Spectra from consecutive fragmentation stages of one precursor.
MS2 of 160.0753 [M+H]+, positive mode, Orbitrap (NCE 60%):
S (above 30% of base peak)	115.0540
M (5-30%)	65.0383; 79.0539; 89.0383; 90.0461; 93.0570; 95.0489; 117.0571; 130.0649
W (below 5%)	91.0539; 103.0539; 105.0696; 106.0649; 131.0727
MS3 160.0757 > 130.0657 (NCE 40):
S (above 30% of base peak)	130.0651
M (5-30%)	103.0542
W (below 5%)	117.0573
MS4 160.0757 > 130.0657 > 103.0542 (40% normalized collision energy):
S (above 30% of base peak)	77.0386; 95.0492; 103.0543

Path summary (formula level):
C10H10NO+ -(CH2O)-> C9H8N+ -(CHN)-> C8H7+
FORMULA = C10H9NO
SMILES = Nc1cccc(-c2ccco2)c1
NAME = 3-(furan-2-yl)aniline
